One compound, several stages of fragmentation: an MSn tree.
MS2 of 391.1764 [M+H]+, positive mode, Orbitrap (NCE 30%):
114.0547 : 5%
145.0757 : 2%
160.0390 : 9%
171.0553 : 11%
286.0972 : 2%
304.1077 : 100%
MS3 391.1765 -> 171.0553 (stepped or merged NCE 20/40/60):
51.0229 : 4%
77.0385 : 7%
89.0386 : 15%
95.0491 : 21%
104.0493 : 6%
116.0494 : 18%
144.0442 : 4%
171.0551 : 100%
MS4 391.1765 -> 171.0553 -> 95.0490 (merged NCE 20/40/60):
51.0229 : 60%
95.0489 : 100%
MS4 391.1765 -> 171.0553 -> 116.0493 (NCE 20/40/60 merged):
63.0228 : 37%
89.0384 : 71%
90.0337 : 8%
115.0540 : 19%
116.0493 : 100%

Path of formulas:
C22H23N4O3+ -(C12H16N2O2)-> C10H7N2O+ -(C2HNO)-> C8H6N+
MolecularFormula: C22H22N4O3
Molecular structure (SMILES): Cc1c(NC(=O)c2cnn(-c3ccccc3)c2)cccc1C(=O)N1CCOCC1
